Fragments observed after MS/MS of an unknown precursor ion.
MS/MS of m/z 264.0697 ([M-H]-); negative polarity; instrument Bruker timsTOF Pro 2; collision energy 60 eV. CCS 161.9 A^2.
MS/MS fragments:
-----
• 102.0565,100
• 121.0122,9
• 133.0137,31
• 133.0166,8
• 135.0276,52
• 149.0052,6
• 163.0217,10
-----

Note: [M-H]- assumed; M = 264.0697 + 1.0073 = 265.0770 Da.
Accurate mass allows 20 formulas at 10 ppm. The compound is C13H15NO3S (-1.1 ppm, 7 rings plus double bonds).
Here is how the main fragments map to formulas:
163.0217 C9H7OS-, loss of C4H7NO2
135.0276 C8H7S-, loss of C5H7NO3
133.0137 C8H5S-, loss of C5H9NO3
121.0122 C7H5S-, loss of C6H9NO3
102.0565 C4H8NO2-, loss of C9H6OS
Which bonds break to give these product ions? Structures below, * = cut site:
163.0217 *C(=O)C1CSc2ccccc21
135.0276 *C1CSc2ccccc21
133.0137 *C1CSc2ccccc21
121.0122 *CSc1ccccc1*
The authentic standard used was 2-[1-(2,3-dihydro-1-benzothiophen-3-yl)-N-ethylformamido]acetic acid, C13H15NO3S, SMILES CCN(CC(=O)O)C(=O)C1CSc2ccccc21.
